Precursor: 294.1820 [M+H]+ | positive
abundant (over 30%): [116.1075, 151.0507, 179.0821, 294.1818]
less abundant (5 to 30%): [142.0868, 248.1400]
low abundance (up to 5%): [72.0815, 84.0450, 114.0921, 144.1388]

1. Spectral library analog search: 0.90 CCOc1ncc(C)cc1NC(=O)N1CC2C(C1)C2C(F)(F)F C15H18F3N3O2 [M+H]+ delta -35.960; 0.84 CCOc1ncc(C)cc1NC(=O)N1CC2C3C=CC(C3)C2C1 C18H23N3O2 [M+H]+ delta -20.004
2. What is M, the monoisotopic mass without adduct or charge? 293.1739
3. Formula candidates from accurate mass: C15H23N3O3 (+2.7 ppm), C13H28NO4P (-3.0 ppm), C13H25F2N3S (+3.4 ppm), C13H20FN7 (-5.8 ppm), C10H21F2N7O (-9.7 ppm); 14 CHNOPSFCl formulas within 10 ppm
4. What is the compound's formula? C15H23N3O3
5. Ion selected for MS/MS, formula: C15H24N3O3+
6. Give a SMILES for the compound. CCOc1ncc(C)cc1NC(=O)N1CCCOC(C)C1
7. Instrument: Bruker timsTOF Pro 2
8. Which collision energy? 20 eV
9. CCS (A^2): 174.1
